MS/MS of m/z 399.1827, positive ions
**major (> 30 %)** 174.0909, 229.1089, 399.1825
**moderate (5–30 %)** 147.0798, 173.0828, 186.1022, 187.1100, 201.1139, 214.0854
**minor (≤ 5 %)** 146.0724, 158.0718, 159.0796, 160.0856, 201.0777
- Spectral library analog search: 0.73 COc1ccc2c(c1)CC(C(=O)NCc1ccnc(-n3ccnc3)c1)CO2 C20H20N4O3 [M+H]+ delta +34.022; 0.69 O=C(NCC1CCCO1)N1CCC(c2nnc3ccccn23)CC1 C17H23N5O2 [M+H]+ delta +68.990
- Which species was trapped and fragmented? [M+H]+
- Chemical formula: C24H22N4O2
- Ion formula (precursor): C24H23N4O2+
- Molecular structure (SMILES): CC(Oc1ccc(-c2ccccc2)cc1)C(=O)Nc1cccc(-c2nncn2C)c1
- Instrument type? Bruker timsTOF Pro 2
- CE: 20/40/60 eV combined
- Collision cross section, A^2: 209.8
